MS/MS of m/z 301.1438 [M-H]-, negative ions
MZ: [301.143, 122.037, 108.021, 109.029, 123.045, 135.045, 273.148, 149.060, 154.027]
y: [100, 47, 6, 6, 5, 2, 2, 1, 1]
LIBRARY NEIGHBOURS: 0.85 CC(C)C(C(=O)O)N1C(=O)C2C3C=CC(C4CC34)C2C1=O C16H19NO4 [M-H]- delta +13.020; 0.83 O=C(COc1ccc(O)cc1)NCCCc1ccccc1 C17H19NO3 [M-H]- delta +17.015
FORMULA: C18H22O4
CLASS: Lignans, neolignans and related compounds > Dibenzylbutane lignans
NP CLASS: Shikimates and Phenylpropanoids; Lignans
SMILES: CC(Cc1ccc(O)c(O)c1)C(C)Cc1ccc(O)c(O)c1
NAME: Masoprocol
MAIN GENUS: Larrea
INSTRUMENT: Orbitrap ID-X
COLLISION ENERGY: NCE 20/45/60 merged
